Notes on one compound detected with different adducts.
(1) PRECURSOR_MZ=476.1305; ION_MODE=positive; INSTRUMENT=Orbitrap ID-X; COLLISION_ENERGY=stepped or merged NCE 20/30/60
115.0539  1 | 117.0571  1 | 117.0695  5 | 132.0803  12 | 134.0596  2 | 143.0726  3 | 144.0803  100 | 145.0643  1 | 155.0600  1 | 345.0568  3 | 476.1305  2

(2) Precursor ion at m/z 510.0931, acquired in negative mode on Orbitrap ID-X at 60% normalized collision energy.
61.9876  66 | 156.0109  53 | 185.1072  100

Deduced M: 475.1232 from 476.1305 as [M+H]+, 475.1237 from 510.0931 as [M+Cl]-.
formula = C22H25N3O5S2
fragments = from the [M+H]+ precursor, 144.0803 C10H10N+; 143.0726 C10H9N+; 132.0803 C9H10N+
smiles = CC(=O)Nc1ccc(S(=O)(=O)C2CS(=O)(=O)CC2NCCc2c[nH]c3ccccc23)cc1
